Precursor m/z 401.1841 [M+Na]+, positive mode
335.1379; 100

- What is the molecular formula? C23H26N2O3
- Determine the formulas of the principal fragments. 335.1379 C20H19N2O3+
- Enter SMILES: CC(C)c1ccc2c(c1)CCCN2C(=O)CN1C(=O)C2C3C=CC(C3)C2C1=O
- MS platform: Bruker timsTOF Pro 2
- CE: 40 eV
- Collision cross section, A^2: 203.6
